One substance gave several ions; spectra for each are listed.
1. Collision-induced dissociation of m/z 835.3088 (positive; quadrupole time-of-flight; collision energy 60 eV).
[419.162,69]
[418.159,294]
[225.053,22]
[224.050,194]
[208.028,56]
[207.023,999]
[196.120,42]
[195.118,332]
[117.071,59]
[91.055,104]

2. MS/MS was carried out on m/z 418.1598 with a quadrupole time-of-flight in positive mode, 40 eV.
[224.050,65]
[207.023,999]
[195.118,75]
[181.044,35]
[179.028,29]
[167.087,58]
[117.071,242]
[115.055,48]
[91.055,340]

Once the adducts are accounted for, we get 417.1508 from 835.3088 as [2M+H]+; 417.1525 from 418.1598 as [M+H]+.
Which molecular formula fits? C24H23N3O2S
Assigned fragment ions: from the [2M+H]+ precursor, 195.118 C15H15+, 117.071 C9H9+
Write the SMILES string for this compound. c1(=O)c2c(C)c(C(=O)NCC(C)(c3ccccc3)c3ccccc3)sc2ncn1C
